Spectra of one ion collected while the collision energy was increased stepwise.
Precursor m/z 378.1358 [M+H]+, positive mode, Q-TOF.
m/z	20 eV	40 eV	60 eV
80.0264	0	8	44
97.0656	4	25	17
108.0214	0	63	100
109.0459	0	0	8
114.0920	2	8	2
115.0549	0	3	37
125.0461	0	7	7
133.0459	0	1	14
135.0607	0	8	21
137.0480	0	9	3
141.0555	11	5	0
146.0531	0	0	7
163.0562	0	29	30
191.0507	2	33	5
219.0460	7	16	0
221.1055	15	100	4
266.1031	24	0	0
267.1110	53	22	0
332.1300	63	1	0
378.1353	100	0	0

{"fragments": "332.1300 C18H19FNO4+; 219.0460 C12H8FO3+; 191.0507 C11H8FO2+; 163.0562 C10H8FO+; 97.0656 C6H9O+", "formula": "C19H20FNO6", "smiles": "O=C(NC(C(=O)O)C1CCCOC1)c1ccc(COc2ccc(F)cc2)o1"}
